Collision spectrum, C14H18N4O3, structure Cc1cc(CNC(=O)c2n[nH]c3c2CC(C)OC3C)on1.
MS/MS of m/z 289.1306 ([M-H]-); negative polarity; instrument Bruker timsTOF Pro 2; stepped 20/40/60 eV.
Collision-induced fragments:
96.009 → 12
107.061 → 46 C6H7N2-
150.067 → 24 C7H8N3O-
151.088 → 13 C8H11N2O-
176.083 → 19 C9H10N3O-
194.093 → 35 C9H12N3O2-
206.093 → 11 C10H12N3O2-
220.109 → 37
233.081 → 15
245.104 → 28 C12H13N4O2-
248.105 → 41 C12H14N3O3-
289.131 → 100 C14H17N4O3-
